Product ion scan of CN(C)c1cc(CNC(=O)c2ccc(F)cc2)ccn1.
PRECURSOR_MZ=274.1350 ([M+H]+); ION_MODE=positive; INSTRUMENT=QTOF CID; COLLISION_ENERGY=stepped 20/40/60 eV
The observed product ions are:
274.1356=100[C15H17FN3O+] 123.0252=33[C7H4FO+] 95.0299=16[C6H4F+] 135.0920=8[C8H11N2+] 151.1109=6 120.0676=6[C7H8N2+]
Ion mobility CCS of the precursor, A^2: 167.0
